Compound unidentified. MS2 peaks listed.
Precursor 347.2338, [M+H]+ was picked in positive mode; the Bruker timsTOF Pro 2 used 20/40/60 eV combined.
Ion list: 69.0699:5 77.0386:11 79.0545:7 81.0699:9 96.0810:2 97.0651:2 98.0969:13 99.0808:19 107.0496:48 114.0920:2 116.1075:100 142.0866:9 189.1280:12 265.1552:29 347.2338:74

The [M+H]+ assignment implies a neutral mass of 347.2338 - 1.0073 = 346.2265 Da.
20 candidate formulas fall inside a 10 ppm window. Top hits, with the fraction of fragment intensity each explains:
C13H30N8OS +0.6 ppm, 81%
C20H30N2O3 +2.5 ppm, 100%
C14H31N6O2P +5.5 ppm, 95%
C13H27FN8O2 +7.0 ppm, 84%
Best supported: C20H30N2O3, mass error +2.5 ppm, RDBE 7.
Consistent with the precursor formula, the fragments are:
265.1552 C14H21N2O3+, loss of C6H10
189.1280 C13H17O+, loss of C7H14N2O2
142.0866 C7H12NO2+, loss of C13H19NO
116.1075 C6H14NO+, loss of C14H17NO2
107.0496 C7H7O+, loss of C13H24N2O2
99.0808 C6H11O+, loss of C14H20N2O2
98.0969 C6H12N+, loss of C14H19NO3
81.0699 C6H9+, loss of C14H22N2O3
77.0386 C6H5+, loss of C14H26N2O3; phenyl
Pretty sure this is O=C(NCc1cccc(OC2CCCCC2)c1)N1CCC(CCO)C1 - formula checks out as C20H30N2O3.
